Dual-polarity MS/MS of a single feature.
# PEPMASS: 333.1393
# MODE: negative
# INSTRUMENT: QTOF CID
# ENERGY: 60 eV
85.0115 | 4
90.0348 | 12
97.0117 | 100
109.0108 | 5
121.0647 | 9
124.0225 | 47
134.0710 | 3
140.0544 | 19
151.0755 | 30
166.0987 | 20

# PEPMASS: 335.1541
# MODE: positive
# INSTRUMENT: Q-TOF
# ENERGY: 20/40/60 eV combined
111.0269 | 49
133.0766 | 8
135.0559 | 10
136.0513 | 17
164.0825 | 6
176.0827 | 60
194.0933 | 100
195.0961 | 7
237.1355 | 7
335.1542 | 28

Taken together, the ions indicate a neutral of 334.1466 from 333.1393 as [M-H]-, 334.1468 from 335.1541 as [M+H]+.
MolecularFormula: C16H22N4O2S. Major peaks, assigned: from the [M+H]+ precursor, 194.0933 C9H12N3O2+, 176.0827 C9H10N3O+, 136.0513 C6H6N3O+, 135.0559 C7H7N2O+, 111.0269 C6H7S+. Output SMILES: Cc1ccc(CN(C)C(=O)Nc2cc(C3CCCO3)nn2C)s1.
